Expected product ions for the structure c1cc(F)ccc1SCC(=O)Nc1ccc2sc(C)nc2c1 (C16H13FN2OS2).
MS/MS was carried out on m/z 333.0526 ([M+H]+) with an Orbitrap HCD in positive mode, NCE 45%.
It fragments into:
```
(141.0167,5%) C7H6FS+
(163.0448,4%)
(164.0401,6%) C8H8N2S+
(165.0479,10%) C8H9N2S+
(205.0429,100%) C10H9N2OS+
(333.0523,5%) C16H14FN2OS2+
```
